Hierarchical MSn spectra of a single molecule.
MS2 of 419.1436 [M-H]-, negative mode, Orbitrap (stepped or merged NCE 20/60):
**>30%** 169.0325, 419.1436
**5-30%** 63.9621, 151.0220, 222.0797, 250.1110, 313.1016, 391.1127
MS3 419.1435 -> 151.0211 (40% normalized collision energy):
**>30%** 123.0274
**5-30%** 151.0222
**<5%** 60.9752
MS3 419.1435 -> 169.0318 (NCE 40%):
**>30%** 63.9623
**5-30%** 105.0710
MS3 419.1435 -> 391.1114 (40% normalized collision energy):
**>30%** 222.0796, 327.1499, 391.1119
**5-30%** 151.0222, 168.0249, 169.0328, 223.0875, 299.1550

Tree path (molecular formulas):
C24H23N2O3S- -(C16H16N2O2)-> C8H7OS-
C24H23N2O3S- -(C16H14N2O)-> C8H9O2S-
C24H23N2O3S- -(C2H4)-> C22H19N2O3S-
Predicted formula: C24H24N2O3S. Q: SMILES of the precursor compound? Cc1ccc(C)c(S(=O)(=O)Nc2ccc3c(c2)CCCN3C(=O)c2ccccc2)c1.
